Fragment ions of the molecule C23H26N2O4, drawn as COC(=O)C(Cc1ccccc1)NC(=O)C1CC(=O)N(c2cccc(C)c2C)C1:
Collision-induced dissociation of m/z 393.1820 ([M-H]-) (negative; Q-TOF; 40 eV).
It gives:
(98.0251 : 81) [C4H4NO2-]
(110.0252 : 32) [C5H4NO2-]
(116.0504 : 33) [C8H6N-]
(117.0349 : 31) [C8H5O-]
(186.0556 : 82) [C11H8NO2-]
(188.1083 : 56) [C12H14NO-]
(200.0712 : 95) [C12H10NO2-]
(214.0877 : 60) [C13H12NO2-]
(228.0662 : 94) [C13H10NO3-]
(241.0980 : 66) [C14H13N2O2-]
(243.1144 : 100) [C14H15N2O2-]
(287.1025 : 33) [C15H15N2O4-]
Ion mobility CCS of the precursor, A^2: 202.6
